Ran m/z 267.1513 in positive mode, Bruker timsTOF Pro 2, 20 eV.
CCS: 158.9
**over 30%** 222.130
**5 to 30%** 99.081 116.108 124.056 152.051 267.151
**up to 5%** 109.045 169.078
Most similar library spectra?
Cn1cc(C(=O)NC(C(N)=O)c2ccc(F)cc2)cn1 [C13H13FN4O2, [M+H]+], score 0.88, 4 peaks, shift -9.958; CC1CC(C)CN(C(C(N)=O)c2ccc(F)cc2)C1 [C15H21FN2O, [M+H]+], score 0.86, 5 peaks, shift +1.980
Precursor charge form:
[M+H]+
Which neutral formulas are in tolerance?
C11H20F2N2O3 (-0.7 ppm), C13H24ClFO2 (-3.2 ppm), C14H19FN2O2 (+3.6 ppm), C11H23FN2O2S (-9.0 ppm), C7H16F2N8O (+9.4 ppm); 13 CHNOPSFCl formulas within 10 ppm
So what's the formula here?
C14H19FN2O2
Label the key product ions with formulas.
222.130 C13H17FNO+; 152.051 C8H7FNO+; 124.056 C7H7FN+; 116.108 C6H14NO+; 99.081 C6H11O+
Which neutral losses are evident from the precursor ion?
CH3NO (formamide (or NH3 + CO)) to 222.130
Which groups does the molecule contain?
amide, secondary amine, benzene ring, aryl fluoride
Molecular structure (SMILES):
C1CCOC1C(C)NC(C(N)=O)c1ccc(F)cc1
